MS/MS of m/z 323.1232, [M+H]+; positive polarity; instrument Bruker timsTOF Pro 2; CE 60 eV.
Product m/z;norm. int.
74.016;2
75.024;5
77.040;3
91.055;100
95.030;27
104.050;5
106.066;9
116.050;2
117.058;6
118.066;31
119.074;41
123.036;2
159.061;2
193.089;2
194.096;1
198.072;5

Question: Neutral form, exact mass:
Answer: 322.1151
Question: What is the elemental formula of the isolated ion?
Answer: C16H20FN2O2S+
Question: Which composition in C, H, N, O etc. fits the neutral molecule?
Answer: C16H19FN2O2S
Question: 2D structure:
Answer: Cc1ccc(CN(C)C)cc1NS(=O)(=O)c1ccccc1F
